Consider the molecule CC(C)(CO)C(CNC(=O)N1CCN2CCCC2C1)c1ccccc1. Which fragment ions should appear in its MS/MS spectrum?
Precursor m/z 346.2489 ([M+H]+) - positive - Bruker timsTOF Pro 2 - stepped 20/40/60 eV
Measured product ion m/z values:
Abundant (> 30 %): 127.1234
Less abundant (5–30 %): 84.0815	125.1079
Low abundance (≤ 5 %): 153.1027
CCS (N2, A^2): 183.3
